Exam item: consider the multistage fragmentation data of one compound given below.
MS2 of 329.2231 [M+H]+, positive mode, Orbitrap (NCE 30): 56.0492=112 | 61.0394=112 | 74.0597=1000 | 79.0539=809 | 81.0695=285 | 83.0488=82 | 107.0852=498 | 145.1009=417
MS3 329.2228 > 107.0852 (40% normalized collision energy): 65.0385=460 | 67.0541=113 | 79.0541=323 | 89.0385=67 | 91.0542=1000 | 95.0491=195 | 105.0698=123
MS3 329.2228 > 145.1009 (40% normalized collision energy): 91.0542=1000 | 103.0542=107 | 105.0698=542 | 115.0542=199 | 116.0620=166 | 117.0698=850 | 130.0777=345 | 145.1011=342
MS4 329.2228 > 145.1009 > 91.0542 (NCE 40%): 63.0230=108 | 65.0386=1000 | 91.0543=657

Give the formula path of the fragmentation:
C20H29N2O2+ -(C12H18N2O2)-> C8H11+
C20H29N2O2+ -(C9H16N2O2)-> C11H13+ -(C4H6)-> C7H7+
- Which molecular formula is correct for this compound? C20H28N2O2
- Give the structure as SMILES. N(C(=O)NC1CCOC(C2CC2)C1)C1CC(C)(C)c2ccccc21
